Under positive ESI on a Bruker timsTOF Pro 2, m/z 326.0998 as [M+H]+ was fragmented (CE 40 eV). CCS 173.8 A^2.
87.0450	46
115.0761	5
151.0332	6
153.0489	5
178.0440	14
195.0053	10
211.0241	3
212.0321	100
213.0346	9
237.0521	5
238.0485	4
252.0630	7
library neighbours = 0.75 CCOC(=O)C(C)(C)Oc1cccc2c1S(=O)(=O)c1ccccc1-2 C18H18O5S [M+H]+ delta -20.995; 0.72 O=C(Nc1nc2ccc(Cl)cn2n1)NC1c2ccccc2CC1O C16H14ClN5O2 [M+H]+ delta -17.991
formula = C14H19N3O2S2
smiles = CCOC(=O)CCCSc1nc(N)c2c(C)c(C)sc2n1
